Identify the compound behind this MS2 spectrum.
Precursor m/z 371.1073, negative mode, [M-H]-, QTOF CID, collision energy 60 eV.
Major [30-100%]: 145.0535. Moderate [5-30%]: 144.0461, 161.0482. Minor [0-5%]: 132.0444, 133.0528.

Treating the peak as [M-H]- leaves a neutral of 371.1073 + 1.0073 = 372.1146 Da.
formula_candidates=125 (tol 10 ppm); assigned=C19H20N2O4S; error=+0.5 ppm; rdbe=11
Working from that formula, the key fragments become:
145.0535 C9H7NO-, loss of C10H12NO3S
144.0461 C9H6NO-, loss of C10H13NO3S
Proposed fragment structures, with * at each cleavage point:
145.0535 *c1ccc2c(c1)CCC(=O)N2
144.0461 *c1ccc2c(c1)CCC(=O)N2
Answer: C19H20N2O4S, COc1ccc2c(c1)CCCN2S(=O)(=O)c1ccc2c(c1)CCC(=O)N2
